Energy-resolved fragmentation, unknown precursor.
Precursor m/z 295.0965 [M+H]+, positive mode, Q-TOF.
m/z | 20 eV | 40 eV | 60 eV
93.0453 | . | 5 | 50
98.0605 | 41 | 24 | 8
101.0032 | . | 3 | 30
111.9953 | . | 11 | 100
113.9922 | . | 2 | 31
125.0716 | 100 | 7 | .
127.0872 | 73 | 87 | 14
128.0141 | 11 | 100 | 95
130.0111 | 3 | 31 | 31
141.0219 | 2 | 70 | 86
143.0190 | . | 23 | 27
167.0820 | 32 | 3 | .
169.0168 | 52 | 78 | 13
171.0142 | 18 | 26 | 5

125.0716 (C6H9N2O+) rules the low-energy spectrum, and 111.9953 (C5H3ClN+) rules the high-energy one.
{"fragments": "169.0168 C7H6ClN2O+; 167.0820 C8H11N2O2+; 141.0219 C6H6ClN2+; 127.0872 C6H11N2O+; 125.0716 C6H9N2O+; 111.9953 C5H3ClN+; 93.0453 C5H5N2+", "formula": "C13H15ClN4O2", "smiles": "Cc1nn(C)c(C)c1OCC(=O)Nc1ncccc1Cl", "name": "N-(3-chloropyridin-2-yl)-2-[(1,3,5-trimethyl-1H-pyrazol-4-yl)oxy]acetamide"}
